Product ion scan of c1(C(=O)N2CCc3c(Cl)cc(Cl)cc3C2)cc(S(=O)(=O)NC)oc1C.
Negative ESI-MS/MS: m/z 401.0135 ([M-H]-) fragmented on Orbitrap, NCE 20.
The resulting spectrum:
93.9965 100 CH4NO2S-
401.0138 34 C16H15Cl2N2O4S-
306.0095 17 C15H10Cl2NO2-
64.9699 6 HO2S-
278.0145 3 C14H10Cl2NO-
63.9622 2 O2S-
